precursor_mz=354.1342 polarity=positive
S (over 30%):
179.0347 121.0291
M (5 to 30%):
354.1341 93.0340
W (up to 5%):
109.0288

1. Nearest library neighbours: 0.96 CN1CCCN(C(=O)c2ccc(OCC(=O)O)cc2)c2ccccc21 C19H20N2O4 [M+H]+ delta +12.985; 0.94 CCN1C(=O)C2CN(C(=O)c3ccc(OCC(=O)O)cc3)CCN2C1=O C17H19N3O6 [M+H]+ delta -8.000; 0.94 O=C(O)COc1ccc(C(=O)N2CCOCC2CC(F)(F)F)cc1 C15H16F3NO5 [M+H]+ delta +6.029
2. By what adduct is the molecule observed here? [M+H]+
3. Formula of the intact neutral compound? C20H19NO5
4. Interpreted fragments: 179.0347 C9H7O4+, 121.0291 C7H5O2+, 93.0340 C6H5O+
5. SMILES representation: O=C(O)COc1ccc(C(=O)N2CCC3(C2)OCc2ccccc23)cc1
6. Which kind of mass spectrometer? Bruker timsTOF Pro 2
7. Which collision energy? stepped 20/40/60 eV
8. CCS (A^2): 189.4
